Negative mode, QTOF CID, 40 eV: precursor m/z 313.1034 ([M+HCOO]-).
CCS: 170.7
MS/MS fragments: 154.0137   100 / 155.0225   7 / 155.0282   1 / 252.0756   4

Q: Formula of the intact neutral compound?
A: C13H17FN2OS
Q: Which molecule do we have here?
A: N-(cyclopropylmethyl)-2-{[3-fluoro-4-(methylsulfanyl)phenyl]amino}acetamide
Q: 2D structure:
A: C1(CNC(=O)CNc2ccc(SC)c(F)c2)CC1
